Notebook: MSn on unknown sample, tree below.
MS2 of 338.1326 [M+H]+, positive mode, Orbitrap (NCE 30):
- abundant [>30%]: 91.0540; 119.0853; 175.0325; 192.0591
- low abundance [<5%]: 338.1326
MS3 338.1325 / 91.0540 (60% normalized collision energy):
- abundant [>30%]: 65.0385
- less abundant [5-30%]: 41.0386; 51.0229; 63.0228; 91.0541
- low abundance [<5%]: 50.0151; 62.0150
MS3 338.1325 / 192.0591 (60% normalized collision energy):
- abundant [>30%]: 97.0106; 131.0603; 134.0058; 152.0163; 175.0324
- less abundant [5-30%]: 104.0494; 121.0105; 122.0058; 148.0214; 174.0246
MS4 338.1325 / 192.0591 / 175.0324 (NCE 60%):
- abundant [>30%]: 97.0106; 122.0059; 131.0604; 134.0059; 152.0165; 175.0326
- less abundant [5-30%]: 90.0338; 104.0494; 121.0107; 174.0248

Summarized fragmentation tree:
C19H20N3OS+, minus C12H13N3OS gives C7H7+
C19H20N3OS+, minus C10H10O gives C9H10N3S+, minus H3N gives C9H7N2S+
formula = C19H19N3OS
smiles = CCC(C(=O)NCc1nccnc1-c1cccs1)c1ccccc1
